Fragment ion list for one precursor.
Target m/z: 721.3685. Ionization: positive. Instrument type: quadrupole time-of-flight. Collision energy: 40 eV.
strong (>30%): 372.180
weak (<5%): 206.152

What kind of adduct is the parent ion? [2M+Na]+
neutral_monoisotopic_mass: 349.1889
Which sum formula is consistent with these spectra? C19H27NO5
What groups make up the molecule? carboxylic acid; amide; furan
Tentative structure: CCOC1CC(NC(=O)c2c(C)coc2CC(=O)O)C12CCCCC2
